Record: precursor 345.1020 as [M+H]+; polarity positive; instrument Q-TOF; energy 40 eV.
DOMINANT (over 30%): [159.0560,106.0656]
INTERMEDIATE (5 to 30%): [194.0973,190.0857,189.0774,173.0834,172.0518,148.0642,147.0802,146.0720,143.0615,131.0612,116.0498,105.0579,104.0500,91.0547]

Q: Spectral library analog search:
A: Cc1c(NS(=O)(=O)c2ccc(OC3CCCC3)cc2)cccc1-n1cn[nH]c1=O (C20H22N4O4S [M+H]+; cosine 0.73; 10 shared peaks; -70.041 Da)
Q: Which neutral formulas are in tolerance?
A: C16H16N4O3S (+1.2 ppm), C14H23Cl2FO4 (-3.0 ppm), C21H13FN2O2 (-4.0 ppm), C14H21ClF3O2P (+8.0 ppm); 94 CHNOPSFCl formulas within 10 ppm
Q: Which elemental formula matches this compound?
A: C16H16N4O3S
Q: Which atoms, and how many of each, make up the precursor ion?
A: C16H17N4O3S+
Q: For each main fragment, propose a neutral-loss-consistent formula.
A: 189.0774 C9H9N4O+, 173.0834 C9H9N4+, 159.0560 C9H7N2O+, 146.0720 C8H8N3+, 106.0656 C7H8N+, 105.0579 C7H7N+, 104.0500 C7H6N+, 91.0547 C7H7+
Q: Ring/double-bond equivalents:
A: 11
Q: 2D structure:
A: Cc1ccc(S(=O)(=O)Nc2cccc(-n3cn[nH]c3=O)c2C)cc1
